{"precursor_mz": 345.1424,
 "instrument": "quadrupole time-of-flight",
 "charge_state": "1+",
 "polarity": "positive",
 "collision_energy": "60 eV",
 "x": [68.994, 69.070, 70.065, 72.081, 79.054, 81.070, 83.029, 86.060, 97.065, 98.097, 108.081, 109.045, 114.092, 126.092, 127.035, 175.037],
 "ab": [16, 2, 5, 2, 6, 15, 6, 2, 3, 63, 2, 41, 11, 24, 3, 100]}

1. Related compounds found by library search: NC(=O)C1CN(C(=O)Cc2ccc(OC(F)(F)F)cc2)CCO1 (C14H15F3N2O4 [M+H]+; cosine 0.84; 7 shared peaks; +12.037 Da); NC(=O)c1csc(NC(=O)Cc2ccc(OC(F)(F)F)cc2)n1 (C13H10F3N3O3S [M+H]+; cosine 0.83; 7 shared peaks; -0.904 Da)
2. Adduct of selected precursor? [M+H]+
3. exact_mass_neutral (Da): 344.1348
4. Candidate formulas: C16H19F3N2O3 (+1.0 ppm), C14H24N4O2S2 (+3.1 ppm), C15H21FN2O6 (-9.4 ppm); 70 CHNOPSFCl formulas within 10 ppm
5. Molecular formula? C16H19F3N2O3
6. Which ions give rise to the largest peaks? 175.037 C8H6F3O+, 126.092 C7H12NO+, 98.097 C6H12N+
7. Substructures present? amide, benzene ring, piperidine, trifluoromethyl
8. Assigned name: 6-methyl-1-{2-[4-(trifluoromethoxy)phenyl]acetyl}piperidine-3-carboxamide
9. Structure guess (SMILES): CC1CCC(C(N)=O)CN1C(=O)Cc1ccc(OC(F)(F)F)cc1
